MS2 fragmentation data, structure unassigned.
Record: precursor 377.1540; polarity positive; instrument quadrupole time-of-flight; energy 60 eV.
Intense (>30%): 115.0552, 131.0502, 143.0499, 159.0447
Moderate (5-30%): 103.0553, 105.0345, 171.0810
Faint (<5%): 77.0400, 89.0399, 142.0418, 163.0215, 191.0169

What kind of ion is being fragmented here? [M+H]+. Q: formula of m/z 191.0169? C10H7O2S+. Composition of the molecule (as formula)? C19H24N2O4S. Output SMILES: C(C)Oc1ccc(S(=O)(=O)NC2CCN(C(C)C)C2=O)c2ccccc12.
